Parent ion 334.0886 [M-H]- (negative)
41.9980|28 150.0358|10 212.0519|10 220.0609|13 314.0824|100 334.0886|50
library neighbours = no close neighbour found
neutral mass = 335.0969
candidate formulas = C12H24ClF2NOS2 (+0.9 ppm), C17H15F2NO4 (-3.1 ppm), C15H23ClFNS2 (+4.3 ppm); 39 CHNOPSFCl formulas within 5 ppm
formula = C17H15F2NO4
fragments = 314.0824 C17H13FNO4-, 220.0609 C11H10NO4-, 150.0358 C8H5FNO-, 41.9980 CNO-
smiles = CC(O)(CNC(=O)c1ccc(F)cc1F)c1ccc2c(c1)OCO2
instrument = Orbitrap ID-X
collision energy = NCE 20
